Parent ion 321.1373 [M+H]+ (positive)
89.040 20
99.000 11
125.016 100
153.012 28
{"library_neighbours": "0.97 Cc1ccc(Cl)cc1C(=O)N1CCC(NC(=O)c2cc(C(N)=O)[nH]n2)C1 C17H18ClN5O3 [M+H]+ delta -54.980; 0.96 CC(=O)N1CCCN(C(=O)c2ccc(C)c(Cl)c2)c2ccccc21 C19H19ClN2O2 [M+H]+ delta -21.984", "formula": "C17H21ClN2O2", "precursor_ion": "C17H22ClN2O2+", "fragments": "125.016 C7H6Cl+, 89.040 C7H5+", "diagnostic_ions": "125.016 = chlorobenzyl", "smiles": "O=C(c1ccc(C)c(Cl)c1)N1CCC2(CCN(C)C2=O)CC1", "instrument": "Bruker timsTOF Pro 2", "collision_energy": "60 eV", "ccs": "175.8"}
